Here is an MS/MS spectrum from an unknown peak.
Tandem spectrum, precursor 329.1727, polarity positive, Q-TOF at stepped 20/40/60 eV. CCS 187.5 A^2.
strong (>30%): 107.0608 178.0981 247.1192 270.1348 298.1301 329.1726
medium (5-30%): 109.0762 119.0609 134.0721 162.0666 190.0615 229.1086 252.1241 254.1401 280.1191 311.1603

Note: [M+H]+ assumed; M = 329.1727 - 1.0073 = 328.1654 Da.
Accurate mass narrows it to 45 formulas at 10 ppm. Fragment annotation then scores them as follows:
C8H22ClFN10O +1.1 ppm, 58%
C16H20N6O2 +2.0 ppm, 92%
C16H28N2OS2 +3.4 ppm, 68%
C11H21ClN10 +4.6 ppm, 64%
m/z 178.0981 cannot arise from C16H28N2OS2, but from C16H20N6O2 it is readily C9H12N3O+.
Fragment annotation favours C16H20N6O2, with a +2.0 ppm error and RDBE of 10.
Annotated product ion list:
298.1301 C15H16N5O2+, loss of methylamine (CH5N)
270.1348 C14H16N5O+, loss of C2H5NO
252.1241 C14H14N5+, loss of C2H7NO2
247.1192 C12H15N4O2+, loss of C4H6N2
178.0981 C9H12N3O+, loss of C7H9N3O
162.0666 C8H8N3O+, loss of C8H13N3O
119.0609 C7H7N2+, loss of C9H14N4O2
109.0762 C6H9N2+, loss of C10H12N4O2
107.0608 C6H7N2+, loss of C10H14N4O2
Assign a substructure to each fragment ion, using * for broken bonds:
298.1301 *C(=O)CC(NC(=O)c1cc(C)nc(C)n1)C(*)c1ccnn1C
270.1348 *CC(NC(=O)c1cc(C)nc(C)n1)C(*)c1ccnn1C
247.1192 *C1C(NC(=O)c2cc(C)nc(C)n2)CC(=O)N1C
178.0981 *C1CC(=O)N(C)C1c1ccnn1C
Structure: C1(NC(=O)c2cc(C)nc(C)n2)CC(=O)N(C)C1c1ccnn1C (C16H20N6O2).
